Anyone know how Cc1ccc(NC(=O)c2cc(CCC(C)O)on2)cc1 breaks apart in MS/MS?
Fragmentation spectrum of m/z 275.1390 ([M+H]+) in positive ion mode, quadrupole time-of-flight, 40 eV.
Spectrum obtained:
major (>30%): [91.0542 [C7H7+] / 106.0652 [C7H8N+] / 168.0659 [C8H10NO3+]]
moderate (5-30%): [68.0127 [C3H2NO+] / 77.0383 [C6H5+] / 79.0539 [C6H7+] / 83.0490 / 124.0761 [C7H10NO+] / 134.0595 [C8H8NO+] / 145.0767 [C9H9N2+] / 150.0549 [C8H8NO2+]]
minor (<5%): [82.0648 [C5H8N+] / 147.0917 / 173.0715 [C10H9N2O+] / 187.0500 [C10H7N2O2+] / 257.1285 [C15H17N2O2+]]
Collision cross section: 169.8
